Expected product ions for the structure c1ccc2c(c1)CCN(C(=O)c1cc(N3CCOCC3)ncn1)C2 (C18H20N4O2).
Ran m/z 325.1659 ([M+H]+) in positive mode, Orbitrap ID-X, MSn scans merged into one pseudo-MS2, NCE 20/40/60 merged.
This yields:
|mz|I(rel)|label|
|:---|:---|:---|
|40.0182|3|C2H2N+|
|63.0229|5||
|65.0385|5||
|66.0337|20|C4H4N+|
|67.0290|45||
|81.0446|4|C4H5N2+|
|89.0385|8|C7H5+|
|91.0542|11|C7H7+|
|93.0446|16||
|109.0759|4||
|115.0541|34|C9H7+|
|117.0697|24|C9H9+|
|132.0806|11|C9H10N+|
|137.0707|63||
|221.1033|13|C10H13N4O2+|
|325.1660|100|C18H21N4O2+|
